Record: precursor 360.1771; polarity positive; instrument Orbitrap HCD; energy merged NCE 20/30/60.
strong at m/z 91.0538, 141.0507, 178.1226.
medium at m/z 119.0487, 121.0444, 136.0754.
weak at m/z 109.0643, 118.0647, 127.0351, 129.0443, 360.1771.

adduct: [M+H-H2O]+
precursor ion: C21H24F2NO2+
diagnostic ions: 91.0538 = benzyl/tropylium
formula: C21H25F2NO3
rdbe: 9
smiles: O=C(CC(C)c1ccc(F)cc1F)NCC(O)c1ccc(OC(C)C)cc1
